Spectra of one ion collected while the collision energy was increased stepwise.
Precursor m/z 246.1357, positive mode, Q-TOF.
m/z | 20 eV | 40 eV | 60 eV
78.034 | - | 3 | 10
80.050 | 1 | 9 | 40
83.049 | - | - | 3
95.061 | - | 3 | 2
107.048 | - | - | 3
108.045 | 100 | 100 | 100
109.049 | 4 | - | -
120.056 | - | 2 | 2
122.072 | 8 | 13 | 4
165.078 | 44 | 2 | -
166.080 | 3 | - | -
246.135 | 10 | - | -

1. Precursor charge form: [M+H]+
2. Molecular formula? C12H15N5O
3. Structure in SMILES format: Cn1cccc1C(=O)N1CCCC1c1ncn[nH]1
